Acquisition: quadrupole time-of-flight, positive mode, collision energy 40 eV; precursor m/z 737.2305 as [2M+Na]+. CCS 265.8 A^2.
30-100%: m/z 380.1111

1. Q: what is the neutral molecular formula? C19H19NO6
2. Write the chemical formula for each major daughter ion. 380.1111 C19H19NNaO6+
